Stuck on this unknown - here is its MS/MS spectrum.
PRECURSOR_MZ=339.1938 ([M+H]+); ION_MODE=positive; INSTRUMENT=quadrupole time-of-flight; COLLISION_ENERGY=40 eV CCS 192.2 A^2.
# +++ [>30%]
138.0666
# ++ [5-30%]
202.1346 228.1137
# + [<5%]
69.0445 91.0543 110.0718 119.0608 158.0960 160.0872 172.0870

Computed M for [M+H]+: 339.1938 - 1.0073 = 338.1865
Of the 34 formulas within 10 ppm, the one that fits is C18H22N6O (+3.0 ppm, RDBE 11).
Fragment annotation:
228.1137 C13H14N3O+, loss of C5H9N3
202.1346 C12H16N3+, loss of C6H7N3O
160.0872 C9H10N3+, loss of C9H13N3O
138.0666 C6H8N3O+, loss of C12H15N3
The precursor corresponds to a C18H22N6O species with structure n1c(C(=O)Nc2cc(C)nn2C)nn(-c2ccccc2C(C)C)c1C.
